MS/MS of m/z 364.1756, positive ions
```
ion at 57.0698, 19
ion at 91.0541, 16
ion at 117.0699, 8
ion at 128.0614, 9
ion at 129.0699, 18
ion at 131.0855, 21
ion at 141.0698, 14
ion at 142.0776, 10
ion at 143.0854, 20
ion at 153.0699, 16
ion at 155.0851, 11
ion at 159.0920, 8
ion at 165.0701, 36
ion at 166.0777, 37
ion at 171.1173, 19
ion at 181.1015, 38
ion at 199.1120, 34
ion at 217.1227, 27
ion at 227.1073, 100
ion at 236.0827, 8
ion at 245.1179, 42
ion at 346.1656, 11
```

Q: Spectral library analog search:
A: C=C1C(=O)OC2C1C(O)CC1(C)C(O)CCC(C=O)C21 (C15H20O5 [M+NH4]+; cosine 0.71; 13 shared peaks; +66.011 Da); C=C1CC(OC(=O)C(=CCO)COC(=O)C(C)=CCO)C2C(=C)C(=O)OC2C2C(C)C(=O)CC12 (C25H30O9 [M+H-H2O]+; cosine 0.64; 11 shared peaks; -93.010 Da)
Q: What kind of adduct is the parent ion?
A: [M+NH4]+
Q: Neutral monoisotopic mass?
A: 346.1416
Q: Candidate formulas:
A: C19H22O6 (+0.4 ppm), C20H26OS2 (-2.1 ppm), C11H26N2O8S (+2.3 ppm), C14H22F4O5 (+4.2 ppm), C12H19FN6O5 (+4.8 ppm); 39 CHNOPSFCl formulas within 5 ppm
Q: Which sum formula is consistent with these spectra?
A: C19H22O6
Q: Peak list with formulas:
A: 245.1179 C15H17O3+; 227.1073 C15H15O2+; 181.1015 C14H13+
Q: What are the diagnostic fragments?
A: 57.0698 = butyl cation
Q: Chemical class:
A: Lipids and lipid-like molecules > Prenol lipids > Terpene lactones
Q: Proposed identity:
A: Cynaropicrin
Q: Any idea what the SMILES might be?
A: C=C(CO)C(=O)OC1CC(=C)C2CC(O)C(=C)C2C2OC(=O)C(=C)C12
Q: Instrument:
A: Orbitrap ID-X
Q: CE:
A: NCE 15/20/60 merged
